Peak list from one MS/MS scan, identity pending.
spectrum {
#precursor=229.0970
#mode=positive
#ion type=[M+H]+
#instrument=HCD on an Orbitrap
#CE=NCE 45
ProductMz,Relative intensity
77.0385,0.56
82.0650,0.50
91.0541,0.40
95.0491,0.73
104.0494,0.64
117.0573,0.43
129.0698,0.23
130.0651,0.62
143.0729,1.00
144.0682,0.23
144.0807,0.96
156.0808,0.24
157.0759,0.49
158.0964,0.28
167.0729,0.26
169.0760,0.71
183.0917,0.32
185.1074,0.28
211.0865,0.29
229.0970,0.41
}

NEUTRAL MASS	228.0899
PRECURSOR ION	C13H13N2O2+
FRAGMENTS	169.0760 C11H9N2+, 157.0759 C10H9N2+, 77.0385 C6H5+
DIAGNOSTIC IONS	77.0385 = phenyl
FORMULA	C13H12N2O2
SMILES	O=C(O)c1cnn(-c2ccccc2)c1C1CC1
NAME	5-cyclopropyl-1-phenyl-1H-pyrazole-4-carboxylic acid
